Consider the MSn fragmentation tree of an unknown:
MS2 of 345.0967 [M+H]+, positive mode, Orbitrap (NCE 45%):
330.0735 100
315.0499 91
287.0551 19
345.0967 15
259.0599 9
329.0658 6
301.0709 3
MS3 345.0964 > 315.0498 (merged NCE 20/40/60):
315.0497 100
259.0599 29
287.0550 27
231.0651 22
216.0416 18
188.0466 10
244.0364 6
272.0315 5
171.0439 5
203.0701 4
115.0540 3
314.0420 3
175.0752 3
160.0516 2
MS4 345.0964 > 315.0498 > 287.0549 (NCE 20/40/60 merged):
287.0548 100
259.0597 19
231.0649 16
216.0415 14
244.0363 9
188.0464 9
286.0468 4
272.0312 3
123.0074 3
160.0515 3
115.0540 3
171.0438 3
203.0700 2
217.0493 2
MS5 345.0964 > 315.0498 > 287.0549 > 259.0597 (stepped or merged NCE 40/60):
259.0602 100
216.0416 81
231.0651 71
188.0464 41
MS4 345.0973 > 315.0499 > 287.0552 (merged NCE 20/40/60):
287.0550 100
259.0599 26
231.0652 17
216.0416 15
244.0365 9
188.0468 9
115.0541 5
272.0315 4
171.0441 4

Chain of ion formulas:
C18H17O7+ -(C2H6)-> C16H11O7+ -(CO)-> C15H11O6+ -(CO)-> C14H11O5+
{"formula": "C18H16O7", "name": "Ayanin", "smiles": "COc1cc(O)c2c(=O)c(OC)c(-c3ccc(OC)c(O)c3)oc2c1"}
